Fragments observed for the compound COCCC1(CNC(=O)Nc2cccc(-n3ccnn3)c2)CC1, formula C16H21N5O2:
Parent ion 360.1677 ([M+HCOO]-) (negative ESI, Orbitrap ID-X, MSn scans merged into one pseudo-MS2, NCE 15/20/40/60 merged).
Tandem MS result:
[44.9978, 94] [104.0378, 36](C6H4N2-) [130.0535, 148](C8H6N2-) [131.0613, 49](C8H7N2-) [159.0674, 1000](C8H7N4-) [314.1619, 869](C16H20N5O2-)
